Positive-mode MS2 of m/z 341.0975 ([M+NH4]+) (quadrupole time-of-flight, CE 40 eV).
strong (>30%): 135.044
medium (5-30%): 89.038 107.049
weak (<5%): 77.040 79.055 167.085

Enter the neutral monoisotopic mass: 323.0628. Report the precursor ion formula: C15H18FN2O4S+. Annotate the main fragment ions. 135.044 C8H7O2+; 107.049 C7H7O+; 89.038 C7H5+. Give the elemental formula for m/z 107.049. C7H7O+. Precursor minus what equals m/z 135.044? C7H11FN2O2S. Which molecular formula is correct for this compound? C15H14FNO4S. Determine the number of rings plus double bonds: 9. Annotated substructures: carboxylic acid; sulfonamide; benzene ring; aryl fluoride. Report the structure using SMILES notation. Cc1cccc(F)c1S(=O)(=O)NCc1cccc(C(=O)O)c1. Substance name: 3-[(2-fluoro-6-methylbenzenesulfonamido)methyl]benzoic acid.
